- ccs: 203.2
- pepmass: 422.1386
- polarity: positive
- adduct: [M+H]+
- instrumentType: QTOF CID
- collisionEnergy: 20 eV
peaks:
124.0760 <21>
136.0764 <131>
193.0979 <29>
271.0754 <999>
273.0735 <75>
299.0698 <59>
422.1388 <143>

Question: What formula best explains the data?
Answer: C19H23N3O6S
Question: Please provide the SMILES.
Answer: COc1cccc(NC(=O)CN(CC(=O)Nc2cccc(OC)c2)S(C)(=O)=O)c1
